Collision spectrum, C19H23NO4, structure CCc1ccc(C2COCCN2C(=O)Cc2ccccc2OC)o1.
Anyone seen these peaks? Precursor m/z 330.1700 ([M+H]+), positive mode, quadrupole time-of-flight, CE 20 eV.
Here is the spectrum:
HIGH: 192.102 [C11H14NO2+]
MID: 86.061 [C4H8NO+], 121.065 [C8H9O+]
LOW: 234.113 [C13H16NO3+]
